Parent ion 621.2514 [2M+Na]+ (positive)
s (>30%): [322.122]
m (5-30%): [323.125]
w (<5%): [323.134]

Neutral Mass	299.1304
Formula	C13H21N3O3S
Instrument	Bruker timsTOF Pro 2
Collision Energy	40 eV
Ccs	243.9
